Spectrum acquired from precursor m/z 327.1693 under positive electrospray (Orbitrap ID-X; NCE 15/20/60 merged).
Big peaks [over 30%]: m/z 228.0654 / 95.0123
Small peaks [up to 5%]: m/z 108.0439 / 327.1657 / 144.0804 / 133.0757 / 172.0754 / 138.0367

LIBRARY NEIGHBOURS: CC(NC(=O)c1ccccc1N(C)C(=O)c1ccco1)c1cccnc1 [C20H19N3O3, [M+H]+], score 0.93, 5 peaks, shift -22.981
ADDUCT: [M+H]+
NEUTRAL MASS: 326.1630
CANDIDATE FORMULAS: C12H27FN4OS2 (+3.0 ppm), C19H22N2O3 (-3.1 ppm), C13H27ClN2O5 (+3.6 ppm), C12H27N2O6P (+4.1 ppm); 18 CHNOPSFCl formulas within 5 ppm
FORMULA: C19H22N2O3
FRAGMENTS: 228.0654 C13H10NO3+, 108.0439 C6H6NO+, 95.0123 C5H3O2+
SMILES: C(=O)(c1ccco1)N(C)c1ccccc1C(=O)NC1CCCCC1
